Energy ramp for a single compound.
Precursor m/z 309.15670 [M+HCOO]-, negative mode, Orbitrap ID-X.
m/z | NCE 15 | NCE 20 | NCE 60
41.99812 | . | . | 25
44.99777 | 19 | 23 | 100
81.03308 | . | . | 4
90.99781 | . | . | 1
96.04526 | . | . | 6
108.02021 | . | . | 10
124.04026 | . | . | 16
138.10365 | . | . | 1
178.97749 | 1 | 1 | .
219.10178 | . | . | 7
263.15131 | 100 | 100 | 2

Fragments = 263.15131 C13H19N4O2-; 124.04026 C6H6NO2-; 41.99812 CNO-
Formula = C13H20N4O2
Smiles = CC(C)Cn1cc(NC(=O)C2CCNC(=O)C2)cn1
